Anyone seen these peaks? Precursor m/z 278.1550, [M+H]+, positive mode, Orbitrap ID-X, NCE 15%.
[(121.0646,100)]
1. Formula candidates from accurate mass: C6H18F3N7O2 (+1.1 ppm), C9H20FN7S (-2.8 ppm), C11H21ClFN5 (+2.8 ppm), C19H19NO (+3.8 ppm), C11H20F5NO (+4.4 ppm); 7 CHNOPSFCl formulas within 5 ppm
2. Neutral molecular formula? C19H19NO
3. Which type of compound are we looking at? Naphthalenes
4. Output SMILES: c1cc(OC)ccc1CNCc1cccc2ccccc12
